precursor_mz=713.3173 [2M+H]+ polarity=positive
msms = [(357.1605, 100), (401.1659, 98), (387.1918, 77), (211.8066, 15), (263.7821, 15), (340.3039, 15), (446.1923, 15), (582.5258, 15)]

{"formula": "C20H24N2O2S", "precursor_ion": "C40H49N4O4S2+", "instrument": "Bruker timsTOF Pro 2", "collision_energy": "60 eV", "ccs": "264.4"}
